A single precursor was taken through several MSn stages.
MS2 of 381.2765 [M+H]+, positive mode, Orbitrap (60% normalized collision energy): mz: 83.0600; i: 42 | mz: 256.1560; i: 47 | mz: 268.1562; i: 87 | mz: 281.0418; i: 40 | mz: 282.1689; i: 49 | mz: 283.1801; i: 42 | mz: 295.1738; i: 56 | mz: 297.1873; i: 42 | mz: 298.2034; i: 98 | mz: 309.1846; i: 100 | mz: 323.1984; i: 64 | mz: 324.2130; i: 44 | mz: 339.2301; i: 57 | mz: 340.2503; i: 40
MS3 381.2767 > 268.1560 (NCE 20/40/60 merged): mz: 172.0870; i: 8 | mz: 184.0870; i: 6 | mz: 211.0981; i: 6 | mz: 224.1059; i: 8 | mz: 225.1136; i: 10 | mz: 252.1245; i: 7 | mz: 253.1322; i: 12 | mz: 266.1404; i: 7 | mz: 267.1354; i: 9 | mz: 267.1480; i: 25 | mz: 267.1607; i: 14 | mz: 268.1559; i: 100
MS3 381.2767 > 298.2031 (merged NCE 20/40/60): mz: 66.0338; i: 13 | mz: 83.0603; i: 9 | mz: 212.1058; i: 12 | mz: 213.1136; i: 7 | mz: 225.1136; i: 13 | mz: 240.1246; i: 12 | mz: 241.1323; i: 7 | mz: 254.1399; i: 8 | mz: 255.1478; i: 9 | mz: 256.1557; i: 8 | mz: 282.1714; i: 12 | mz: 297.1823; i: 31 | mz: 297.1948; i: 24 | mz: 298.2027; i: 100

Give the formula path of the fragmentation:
C22H33N6+ -(C7H15N)-> C15H18N5+
{"formula": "C22H32N6", "smiles": "CCCN(CCC)c1cc(C)nc2c(-c3cnc(N(C)C)cc3C)c(C)nn12"}
